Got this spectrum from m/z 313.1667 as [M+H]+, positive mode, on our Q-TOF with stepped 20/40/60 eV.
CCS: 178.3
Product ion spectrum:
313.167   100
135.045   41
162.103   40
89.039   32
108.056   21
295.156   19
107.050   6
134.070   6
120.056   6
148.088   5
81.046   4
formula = C17H20N4O2
smiles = O=C(NCC1CCCN1c1cccnn1)c1cccc(CO)c1
